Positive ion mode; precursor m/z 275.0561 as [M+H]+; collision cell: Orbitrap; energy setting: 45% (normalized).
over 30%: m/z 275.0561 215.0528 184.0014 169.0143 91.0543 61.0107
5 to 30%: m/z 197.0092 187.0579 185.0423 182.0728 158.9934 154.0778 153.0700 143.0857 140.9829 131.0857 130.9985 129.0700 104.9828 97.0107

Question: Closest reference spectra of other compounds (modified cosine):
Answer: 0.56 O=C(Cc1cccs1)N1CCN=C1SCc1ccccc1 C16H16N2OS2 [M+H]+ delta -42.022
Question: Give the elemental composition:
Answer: C15H14OS2
Question: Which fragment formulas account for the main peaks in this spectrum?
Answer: 184.0014 C8H8OS2+; 91.0543 C7H7+; 61.0107 C2H5S+
Question: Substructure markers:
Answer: 91.0543 = benzyl/tropylium
Question: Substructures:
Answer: ketone; thioether; benzene ring
Question: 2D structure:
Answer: O=C1C(=Cc2ccccc2)CCC1=C1SCCS1
